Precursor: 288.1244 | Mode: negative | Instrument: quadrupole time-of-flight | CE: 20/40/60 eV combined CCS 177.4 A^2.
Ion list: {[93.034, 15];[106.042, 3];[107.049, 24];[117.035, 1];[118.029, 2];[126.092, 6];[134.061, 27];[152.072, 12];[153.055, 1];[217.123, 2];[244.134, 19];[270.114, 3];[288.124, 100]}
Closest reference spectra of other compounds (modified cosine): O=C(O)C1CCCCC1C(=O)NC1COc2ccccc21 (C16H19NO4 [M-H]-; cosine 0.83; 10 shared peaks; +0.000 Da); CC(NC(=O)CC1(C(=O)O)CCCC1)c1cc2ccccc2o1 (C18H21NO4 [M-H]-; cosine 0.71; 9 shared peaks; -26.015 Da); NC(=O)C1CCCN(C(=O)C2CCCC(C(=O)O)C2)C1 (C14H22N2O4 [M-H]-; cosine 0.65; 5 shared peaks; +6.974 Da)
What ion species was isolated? [M-H]-
Candidate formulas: C16H19NO4 (+0.9 ppm), C14H21F2NOS (+1.7 ppm), C11H20ClN5O2 (+3.9 ppm), C10H20N5O3P (+4.5 ppm), C9H16FN7O3 (+6.3 ppm); 21 CHNOPSFCl formulas within 10 ppm
Elemental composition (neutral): C16H19NO4
Precursor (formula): C16H18NO4-
Canonical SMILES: O=C(O)C1CCCC(C(=O)NC2COc3ccccc32)C1
Proposed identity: 3-[(2,3-dihydro-1-benzofuran-3-yl)carbamoyl]cyclohexane-1-carboxylic acid
